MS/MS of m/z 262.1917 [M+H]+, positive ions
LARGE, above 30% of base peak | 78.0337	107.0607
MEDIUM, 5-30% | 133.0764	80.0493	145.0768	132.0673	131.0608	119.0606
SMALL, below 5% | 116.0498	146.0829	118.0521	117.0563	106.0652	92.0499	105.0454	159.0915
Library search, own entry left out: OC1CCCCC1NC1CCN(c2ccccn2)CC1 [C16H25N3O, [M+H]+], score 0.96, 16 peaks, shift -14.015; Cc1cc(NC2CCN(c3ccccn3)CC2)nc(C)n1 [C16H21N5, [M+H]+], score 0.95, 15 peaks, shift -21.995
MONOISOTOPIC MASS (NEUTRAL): 261.1841
Which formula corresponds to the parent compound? C15H23N3O
Annotated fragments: 133.0764 C8H9N2+, 107.0607 C6H7N2+, 78.0337 C5H4N+
Note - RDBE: 6
2D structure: OC1CCC(NC2CCN(c3ccccn3)CC2)C1
Record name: (1R,3S)-3-{[1-(pyridin-2-yl)piperidin-4-yl]amino}cyclopentan-1-ol
MS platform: Bruker timsTOF Pro 2
Which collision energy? 60 eV
CCS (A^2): 158.5
